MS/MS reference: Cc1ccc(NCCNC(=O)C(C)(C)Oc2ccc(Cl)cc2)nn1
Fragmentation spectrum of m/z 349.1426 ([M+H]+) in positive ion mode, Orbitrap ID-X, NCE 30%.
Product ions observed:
MZ,relative abundance,annotation
110.0708,37,C5H8N3+
112.0753,18,C6H10NO+
113.0830,12,
122.0708,2,C6H8N3+
134.0710,5,C7H8N3+
135.0787,13,C7H9N3+
136.0865,32,C7H10N3+
137.0945,4,C7H11N3+
153.1131,4,C7H13N4+
193.1445,12,C10H17N4+
203.1291,23,C11H15N4+
207.1242,4,C10H15N4O+
221.1396,44,C11H17N4O+
222.1475,100,
240.0785,4,C12H15ClNO2+
349.1426,21,C17H22ClN4O2+
